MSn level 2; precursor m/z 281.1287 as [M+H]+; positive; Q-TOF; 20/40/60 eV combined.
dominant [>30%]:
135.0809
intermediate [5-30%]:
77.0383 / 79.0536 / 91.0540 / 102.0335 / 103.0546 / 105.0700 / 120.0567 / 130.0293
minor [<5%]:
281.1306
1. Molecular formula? C17H16N2O2
2. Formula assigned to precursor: C17H17N2O2+
3. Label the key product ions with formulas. 135.0809 C9H11O+, 130.0293 C8H4NO+, 105.0700 C8H9+, 103.0546 C8H7+, 77.0383 C6H5+
4. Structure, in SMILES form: COc1ccc(CCNC(=O)c2ccc(C#N)cc2)cc1
